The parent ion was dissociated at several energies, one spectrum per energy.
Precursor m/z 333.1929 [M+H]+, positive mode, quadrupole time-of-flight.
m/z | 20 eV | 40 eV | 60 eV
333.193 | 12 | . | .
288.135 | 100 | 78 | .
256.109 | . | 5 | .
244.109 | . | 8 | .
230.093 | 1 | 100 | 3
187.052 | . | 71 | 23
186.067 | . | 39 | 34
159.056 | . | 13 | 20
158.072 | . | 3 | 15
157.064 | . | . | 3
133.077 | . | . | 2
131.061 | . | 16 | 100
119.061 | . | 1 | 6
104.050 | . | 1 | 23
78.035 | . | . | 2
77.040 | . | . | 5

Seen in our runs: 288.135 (C15H18N3O3+) tops the low-energy scan, 131.061 (C8H7N2+) tops the high-energy scan.
Fragments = 288.135 C15H18N3O3+; 230.093 C12H12N3O2+; 187.052 C10H7N2O2+; 186.067 C10H8N3O+; 159.056 C9H7N2O+; 158.072 C9H8N3+; 131.061 C8H7N2+
Formula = C17H24N4O3
Smiles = COCCN(CCN(C)C)C(=O)c1coc(-c2ccnc(C)c2)n1
Name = N-[2-(dimethylamino)ethyl]-N-(2-methoxyethyl)-2-(2-methylpyridin-4-yl)-1,3-oxazole-4-carboxamide
